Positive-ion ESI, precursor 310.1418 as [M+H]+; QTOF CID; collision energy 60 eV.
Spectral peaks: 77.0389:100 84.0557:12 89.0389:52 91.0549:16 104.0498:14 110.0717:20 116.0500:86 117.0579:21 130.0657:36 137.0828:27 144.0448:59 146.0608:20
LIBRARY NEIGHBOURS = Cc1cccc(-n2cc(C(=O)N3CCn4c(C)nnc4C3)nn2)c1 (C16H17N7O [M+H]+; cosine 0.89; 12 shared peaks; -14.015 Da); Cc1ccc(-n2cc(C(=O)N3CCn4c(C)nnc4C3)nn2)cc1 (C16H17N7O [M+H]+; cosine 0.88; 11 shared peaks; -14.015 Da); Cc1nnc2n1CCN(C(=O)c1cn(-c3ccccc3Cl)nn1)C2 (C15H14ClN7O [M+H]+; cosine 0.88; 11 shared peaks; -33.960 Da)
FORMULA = C15H15N7O
FRAGMENTS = 137.0828 C6H9N4+, 110.0717 C5H8N3+, 84.0557 C3H6N3+, 77.0389 C6H5+
DIAGNOSTIC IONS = 77.0389 = phenyl
SMILES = Cc1nnc2n1CCN(C(=O)c1cn(-c3ccccc3)nn1)C2
NAME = 4-{3-methyl-5H,6H,7H,8H-[1,2,4]triazolo[4,3-a]pyrazine-7-carbonyl}-1-phenyl-1H-1,2,3-triazole
